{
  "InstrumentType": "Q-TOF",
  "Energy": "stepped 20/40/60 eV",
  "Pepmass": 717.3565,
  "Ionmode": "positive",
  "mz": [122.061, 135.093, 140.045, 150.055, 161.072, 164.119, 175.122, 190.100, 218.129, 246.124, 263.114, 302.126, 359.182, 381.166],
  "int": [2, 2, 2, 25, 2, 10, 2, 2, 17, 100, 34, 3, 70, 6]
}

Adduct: [2M+H]+. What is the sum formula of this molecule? C17H22N6O3. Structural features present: amide; lactam; pyrazole. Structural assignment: Cc1c(C2C(C(=O)N(C)Cc3ncon3)CC(=O)N2C2CC2)cnn1C.
